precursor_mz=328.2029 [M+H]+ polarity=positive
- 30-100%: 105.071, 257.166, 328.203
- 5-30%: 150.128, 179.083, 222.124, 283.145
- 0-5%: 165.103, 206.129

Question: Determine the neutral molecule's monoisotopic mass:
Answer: 327.1947
Question: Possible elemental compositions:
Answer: C11H27ClFN7O (+2.0 ppm), C19H25N3O2 (+2.9 ppm), C16H29ClF3N (+4.8 ppm); 27 CHNOPSFCl formulas within 10 ppm
Question: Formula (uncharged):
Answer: C19H25N3O2
Question: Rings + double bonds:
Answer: 9
Question: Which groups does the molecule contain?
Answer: amide, benzene ring, pyrimidine
Question: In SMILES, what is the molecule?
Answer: CCN(Cc1cccc(C)c1)C(=O)c1c(C)nc(C(C)C)[nH]c1=O
Question: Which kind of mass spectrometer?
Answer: Bruker timsTOF Pro 2
Question: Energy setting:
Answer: 20 eV
Question: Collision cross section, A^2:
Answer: 177.2
